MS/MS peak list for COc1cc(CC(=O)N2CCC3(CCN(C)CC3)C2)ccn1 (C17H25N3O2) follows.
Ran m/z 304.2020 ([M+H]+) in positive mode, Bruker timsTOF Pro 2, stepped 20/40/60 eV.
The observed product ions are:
304.2024;100
150.0552;35
181.1336;34
155.1542;9
96.0812;5
118.0284;5
138.1278;4
110.0965;4
94.0656;4
153.1017;3
90.0339;3
122.0602;3
135.0312;3
82.0653;2
